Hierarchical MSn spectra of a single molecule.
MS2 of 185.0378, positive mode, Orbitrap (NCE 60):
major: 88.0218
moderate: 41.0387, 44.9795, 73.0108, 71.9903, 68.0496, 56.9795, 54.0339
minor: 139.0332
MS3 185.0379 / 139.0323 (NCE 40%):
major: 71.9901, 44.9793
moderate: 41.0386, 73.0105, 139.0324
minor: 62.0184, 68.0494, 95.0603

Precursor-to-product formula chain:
C7H9N2O2S+, minus CH2O2 gives C6H7N2S+
{"adduct": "[M+H]+", "formula": "C7H8N2O2S", "smiles": "O=C(O)c1csc(NC2CC2)n1"}
